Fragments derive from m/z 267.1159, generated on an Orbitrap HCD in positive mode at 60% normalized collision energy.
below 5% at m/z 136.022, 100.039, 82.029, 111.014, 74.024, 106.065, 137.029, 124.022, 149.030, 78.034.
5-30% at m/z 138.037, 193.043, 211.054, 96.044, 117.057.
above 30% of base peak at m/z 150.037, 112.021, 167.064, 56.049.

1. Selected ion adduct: [M+H]+
2. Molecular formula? C13H18N2O2S
3. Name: TERT-BUTYL 3-(PYRIDIN-2-YLTHIO)AZETIDINE-1-CARBOXYLATE
4. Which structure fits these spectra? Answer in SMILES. CC(C)(C)OC(=O)N1CC(Sc2ccccn2)C1
